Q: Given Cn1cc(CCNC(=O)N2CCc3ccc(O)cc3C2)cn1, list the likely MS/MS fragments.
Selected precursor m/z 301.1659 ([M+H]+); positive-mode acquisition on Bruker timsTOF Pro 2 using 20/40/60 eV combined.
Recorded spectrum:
high [>30%] at m/z 150.092 [C9H12NO+],158.060 [C10H8NO+],176.071 [C10H10NO2+].
mid [5-30%] at m/z 77.038 [C6H5+],103.054 [C8H7+],105.070 [C8H9+],109.076 [C6H9N2+],121.065 [C8H9O+],130.065 [C9H8N+],133.063 [C9H9O+],161.048,301.166 [C16H21N4O2+].
CCS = 159.8
